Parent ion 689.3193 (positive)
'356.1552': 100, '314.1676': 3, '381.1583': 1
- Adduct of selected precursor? [2M+Na]+
- Molecular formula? C18H21F2N3O
- Instrument: Bruker timsTOF Pro 2
- Which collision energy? 40 eV
- Collision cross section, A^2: 254.5
